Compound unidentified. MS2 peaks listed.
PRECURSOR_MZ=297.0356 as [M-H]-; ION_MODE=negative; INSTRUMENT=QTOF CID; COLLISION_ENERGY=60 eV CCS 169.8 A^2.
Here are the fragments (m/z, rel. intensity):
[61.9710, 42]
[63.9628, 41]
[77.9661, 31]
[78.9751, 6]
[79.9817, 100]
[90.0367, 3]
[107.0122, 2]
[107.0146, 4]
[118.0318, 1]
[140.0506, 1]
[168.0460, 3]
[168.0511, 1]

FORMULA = C12H11FN2O4S
GROUPS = amide; sulfonamide; benzene ring; furan; aryl fluoride
SMILES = Cc1oc(C(=O)Nc2ccccc2F)cc1S(N)(=O)=O
